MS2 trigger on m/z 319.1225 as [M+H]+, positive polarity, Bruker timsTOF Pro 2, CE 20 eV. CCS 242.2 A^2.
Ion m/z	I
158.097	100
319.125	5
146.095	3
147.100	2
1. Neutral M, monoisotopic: 318.1150
2. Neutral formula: C15H18N4O2S
3. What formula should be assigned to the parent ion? C15H19N4O2S+
4. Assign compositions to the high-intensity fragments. 158.097 C11H12N+; 146.095 C10H12N+
5. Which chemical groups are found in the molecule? sulfonamide; benzene ring; indole; pyrazole
6. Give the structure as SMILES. c1c(S(=O)(=O)NCCc2c[nH]c3cccc(C)c23)cnn1C
